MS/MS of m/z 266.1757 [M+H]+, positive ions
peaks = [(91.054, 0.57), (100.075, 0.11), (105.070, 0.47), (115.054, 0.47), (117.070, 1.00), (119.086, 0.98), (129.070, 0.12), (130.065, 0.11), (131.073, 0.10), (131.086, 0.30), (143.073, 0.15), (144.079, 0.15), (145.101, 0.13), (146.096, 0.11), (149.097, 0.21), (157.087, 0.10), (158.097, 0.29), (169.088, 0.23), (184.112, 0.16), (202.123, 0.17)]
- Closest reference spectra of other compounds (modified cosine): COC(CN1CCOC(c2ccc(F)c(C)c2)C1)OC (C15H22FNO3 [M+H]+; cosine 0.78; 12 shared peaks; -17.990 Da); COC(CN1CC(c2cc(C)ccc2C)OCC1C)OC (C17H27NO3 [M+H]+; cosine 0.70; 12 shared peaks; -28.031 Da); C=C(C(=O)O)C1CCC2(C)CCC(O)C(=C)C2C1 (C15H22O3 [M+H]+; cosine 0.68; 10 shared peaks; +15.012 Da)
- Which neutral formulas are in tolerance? C8H23N7OS (-0.2 ppm), C15H23NO3 (+2.4 ppm), C13H25F2NS (+3.2 ppm), C8H20FN7O2 (+8.2 ppm); 8 CHNOPSFCl formulas within 10 ppm
- Based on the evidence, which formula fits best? C15H23NO3
- Peak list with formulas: 169.088 C12H11N+, 158.097 C11H12N+, 131.086 C10H11+, 119.086 C9H11+, 117.070 C9H9+, 115.054 C9H7+, 105.070 C8H9+, 91.054 C7H7+
- SMILES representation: COC(CN1CCOC(c2ccccc2C)C1)OC
- Assigned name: 4-(2,2-dimethoxyethyl)-2-(2-methylphenyl)morpholine
- MS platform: Bruker timsTOF Pro 2
- Energy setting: 40 eV
- Collision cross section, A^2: 162.5
